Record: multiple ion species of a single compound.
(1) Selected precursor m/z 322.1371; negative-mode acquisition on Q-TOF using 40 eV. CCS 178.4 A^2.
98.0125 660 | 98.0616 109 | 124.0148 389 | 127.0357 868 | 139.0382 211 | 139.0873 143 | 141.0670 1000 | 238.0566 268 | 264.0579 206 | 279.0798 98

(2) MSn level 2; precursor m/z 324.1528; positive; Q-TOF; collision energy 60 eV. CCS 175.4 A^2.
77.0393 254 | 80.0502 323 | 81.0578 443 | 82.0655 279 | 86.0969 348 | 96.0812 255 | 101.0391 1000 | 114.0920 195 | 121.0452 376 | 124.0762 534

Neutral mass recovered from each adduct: 323.1444 from 322.1371 as [M-H]-, 323.1455 from 324.1528 as [M+H]+.
What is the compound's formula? C16H19F2N3O2
For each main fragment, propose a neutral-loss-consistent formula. from the [M+H]+ precursor, 124.0762 C7H10NO+, 121.0452 C8H6F+, 101.0391 C8H5+, 82.0655 C5H8N+, 81.0578 C5H7N+
Elucidated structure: Cc1noc(C(C)C)c1NC(=O)NCCc1cc(F)cc(F)c1
